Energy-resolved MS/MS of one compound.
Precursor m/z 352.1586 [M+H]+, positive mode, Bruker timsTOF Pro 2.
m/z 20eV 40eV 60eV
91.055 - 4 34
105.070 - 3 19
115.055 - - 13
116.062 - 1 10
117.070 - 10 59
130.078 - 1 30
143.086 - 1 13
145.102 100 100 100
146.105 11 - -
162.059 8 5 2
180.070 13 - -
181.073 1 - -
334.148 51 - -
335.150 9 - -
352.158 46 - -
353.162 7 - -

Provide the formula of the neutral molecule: C18H25NO4S. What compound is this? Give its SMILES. CC1(C(=O)NCC2(O)CCS(=O)(=O)CC2)CCc2ccccc2C1.
